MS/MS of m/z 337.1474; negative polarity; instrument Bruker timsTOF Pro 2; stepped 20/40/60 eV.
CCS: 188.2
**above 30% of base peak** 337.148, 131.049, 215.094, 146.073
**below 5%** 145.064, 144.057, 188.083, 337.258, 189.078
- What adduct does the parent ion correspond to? [M-H]-
- Monoisotopic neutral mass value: 338.1543
- Molecular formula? C19H19FN4O
- Best-matching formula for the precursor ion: C19H18FN4O-
- Which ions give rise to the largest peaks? 215.094 C11H11N4O-, 146.073 C8H8N3-
- Translate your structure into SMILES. CCc1nc2c(C(=O)NC3CC(c4ccccc4F)C3)ccnc2[nH]1
- What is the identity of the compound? 2-ethyl-N-[(1r,3r)-3-(2-fluorophenyl)cyclobutyl]-3H-imidazo[4,5-b]pyridine-7-carboxamide
